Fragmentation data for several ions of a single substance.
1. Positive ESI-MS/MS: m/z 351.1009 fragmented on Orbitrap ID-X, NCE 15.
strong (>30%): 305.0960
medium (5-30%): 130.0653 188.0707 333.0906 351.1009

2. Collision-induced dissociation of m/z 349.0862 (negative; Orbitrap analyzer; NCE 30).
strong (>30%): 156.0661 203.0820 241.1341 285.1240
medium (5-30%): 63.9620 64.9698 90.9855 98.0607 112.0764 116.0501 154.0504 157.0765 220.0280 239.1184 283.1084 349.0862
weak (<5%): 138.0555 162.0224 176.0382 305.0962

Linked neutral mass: 350.0936 from 351.1009 as [M+H]+, 350.0935 from 349.0862 as [M-H]-
1. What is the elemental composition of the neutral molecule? C16H18N2O5S
2. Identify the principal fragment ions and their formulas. from the [M+H]+ precursor, 333.0906 C16H17N2O4S+, 305.0960 C15H17N2O3S+, 188.0707 C11H10NO2+, 130.0653 C9H8N+
3. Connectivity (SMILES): C1(C(=O)NC(Cc2c[nH]c3ccccc23)C(=O)O)CCS(=O)(=O)C1
